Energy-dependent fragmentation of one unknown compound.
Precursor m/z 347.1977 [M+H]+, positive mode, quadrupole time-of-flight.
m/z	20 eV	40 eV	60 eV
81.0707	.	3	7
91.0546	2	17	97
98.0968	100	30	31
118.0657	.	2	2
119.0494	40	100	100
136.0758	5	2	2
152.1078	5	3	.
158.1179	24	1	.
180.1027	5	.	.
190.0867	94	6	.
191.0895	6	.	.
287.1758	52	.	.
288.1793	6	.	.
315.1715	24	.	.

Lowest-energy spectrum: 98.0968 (C6H12N+) on top. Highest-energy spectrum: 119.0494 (C8H7O+) on top.
Formula: C19H26N2O4
Smiles: C(=O)(CCNC(=O)c1ccccc1C)NC1(C(=O)OC)CCCCC1
